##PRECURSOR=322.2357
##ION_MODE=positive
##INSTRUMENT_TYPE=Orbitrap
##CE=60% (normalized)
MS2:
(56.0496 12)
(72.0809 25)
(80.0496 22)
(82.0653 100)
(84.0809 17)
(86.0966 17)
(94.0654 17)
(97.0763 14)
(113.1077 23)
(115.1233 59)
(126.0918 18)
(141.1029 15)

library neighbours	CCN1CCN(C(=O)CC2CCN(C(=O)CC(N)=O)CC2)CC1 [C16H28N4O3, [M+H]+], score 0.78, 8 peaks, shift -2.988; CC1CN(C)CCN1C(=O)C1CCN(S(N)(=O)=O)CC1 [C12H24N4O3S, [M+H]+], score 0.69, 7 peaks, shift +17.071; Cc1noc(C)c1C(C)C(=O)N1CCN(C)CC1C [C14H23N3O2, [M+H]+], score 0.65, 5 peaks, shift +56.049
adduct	[M+H]+
candidate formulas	C15H27N7O (+2.2 ppm), C13H32N5O2P (-2.9 ppm), C14H32ClN5O (-3.5 ppm); 6 CHNOPSFCl formulas within 5 ppm
formula	C15H27N7O
fragments	126.0918 C7H12NO+; 115.1233 C6H15N2+; 113.1077 C6H13N2+; 86.0966 C5H12N+; 84.0809 C5H10N+; 82.0653 C5H8N+; 80.0496 C5H6N+; 72.0809 C4H10N+
diagnostic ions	84.0809 = tetrahydropyridinium (piperidine type)
groups	amide; tertiary amine; piperidine; piperazine
smiles	CCN1CCN(C(=O)CC2CCN(c3nnnn3C)CC2)CC1
name	1-(4-ethylpiperazin-1-yl)-2-[1-(1-methyl-1H-1,2,3,4-tetrazol-5-yl)piperidin-4-yl]ethan-1-one
